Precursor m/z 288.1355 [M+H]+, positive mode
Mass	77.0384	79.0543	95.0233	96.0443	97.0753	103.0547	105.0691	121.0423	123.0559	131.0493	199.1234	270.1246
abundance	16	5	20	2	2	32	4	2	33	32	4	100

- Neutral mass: 287.1270
- Candidate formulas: C9H23Cl2N5O (+0.9 ppm), C13H22NO4P (-1.5 ppm), C15H17N3O3 (+4.3 ppm), C11H23ClFNO4 (-6.1 ppm), C12H21ClF3NO (+6.4 ppm); 28 CHNOPSFCl formulas within 10 ppm
- Elemental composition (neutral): C15H17N3O3
- Interpreted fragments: 270.1246 C15H16N3O2+, 131.0493 C9H7O+, 123.0559 C6H7N2O+, 103.0547 C8H7+, 95.0233 C4H3N2O+
- Which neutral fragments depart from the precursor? H2O (water) to 270.1246
- Are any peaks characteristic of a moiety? 77.0384 = phenyl
- Assigned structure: CCn1cc(C(=O)NCCc2cccc(C(=O)O)c2)cn1
- Instrument: Bruker timsTOF Pro 2
- Collision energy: 20/40/60 eV combined
- CCS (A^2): 162.9
